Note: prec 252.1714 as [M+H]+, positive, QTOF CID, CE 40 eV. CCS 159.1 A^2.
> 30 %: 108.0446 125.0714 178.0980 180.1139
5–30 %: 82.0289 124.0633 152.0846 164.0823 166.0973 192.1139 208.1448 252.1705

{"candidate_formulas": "C10H22FN3O3 (-1.6 ppm), C13H21N3O2 (+3.0 ppm), C11H26NO3P (-3.6 ppm), C12H26ClNO2 (-4.3 ppm), C8H22ClN7 (+6.4 ppm)", "formula": "C13H21N3O2", "groups": "methoxy; morpholine; pyrimidine", "smiles": "CCC1CN(c2nc(C)nc(OC)c2C)CCO1", "name": "2-ethyl-4-(6-methoxy-2,5-dimethylpyrimidin-4-yl)morpholine"}
